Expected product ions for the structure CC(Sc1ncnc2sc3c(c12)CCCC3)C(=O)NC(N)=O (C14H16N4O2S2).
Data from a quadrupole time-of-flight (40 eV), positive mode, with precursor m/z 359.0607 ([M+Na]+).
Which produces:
Small peaks (0-5%) at m/z 221.0201 [C10H9N2S2+] 223.0182 279.0417 279.0474 299.0323.
Mid-size peaks (5-30%) at m/z 251.0451.
Big peaks (30-100%) at m/z 249.0523 [C12H13N2S2+] 277.0458 [C13H13N2OS2+].
